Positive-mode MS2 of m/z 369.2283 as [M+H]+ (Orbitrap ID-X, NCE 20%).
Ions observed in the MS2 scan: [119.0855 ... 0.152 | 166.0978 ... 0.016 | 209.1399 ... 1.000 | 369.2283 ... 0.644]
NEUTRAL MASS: 368.2212
FORMULA: C21H28N4O2
FRAGMENTS: 209.1399 C10H17N4O+, 119.0855 C9H11+
SMILES: COc1cc(C)nc(N2CCN(C(=O)CC(C)(C)c3ccccc3)CC2)n1
